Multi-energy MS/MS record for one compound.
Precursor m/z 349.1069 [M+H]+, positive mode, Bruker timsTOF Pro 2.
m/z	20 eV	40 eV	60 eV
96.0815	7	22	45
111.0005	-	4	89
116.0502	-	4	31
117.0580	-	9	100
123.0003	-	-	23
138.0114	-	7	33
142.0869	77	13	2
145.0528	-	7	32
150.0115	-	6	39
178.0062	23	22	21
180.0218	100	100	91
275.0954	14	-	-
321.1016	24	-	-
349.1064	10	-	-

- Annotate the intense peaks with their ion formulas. 142.0869 C7H12NO2+; 111.0005 C6H4Cl+; 96.0815 C6H10N+
- Assigned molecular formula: C16H17ClN4O3
- Candidate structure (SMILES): CC1CN(C(=O)c2cn(-c3cccc(Cl)c3)nn2)CCC1C(=O)O
- Putative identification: rac-(3R,4R)-1-[1-(3-chlorophenyl)-1H-1,2,3-triazole-4-carbonyl]-3-methylpiperidine-4-carboxylic acid
